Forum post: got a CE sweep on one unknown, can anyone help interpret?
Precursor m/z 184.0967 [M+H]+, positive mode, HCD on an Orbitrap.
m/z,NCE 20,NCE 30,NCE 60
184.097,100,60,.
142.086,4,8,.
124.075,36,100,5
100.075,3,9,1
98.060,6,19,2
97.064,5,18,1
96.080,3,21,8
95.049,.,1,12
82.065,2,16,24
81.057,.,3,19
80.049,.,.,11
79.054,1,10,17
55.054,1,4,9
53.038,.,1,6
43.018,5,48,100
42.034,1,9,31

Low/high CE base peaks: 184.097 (C9H14NO3+) / 43.018 (C2H3O+).
Provide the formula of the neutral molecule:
C9H13NO3
Structure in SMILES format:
Cc1noc(C)c1C(C)CC(=O)O
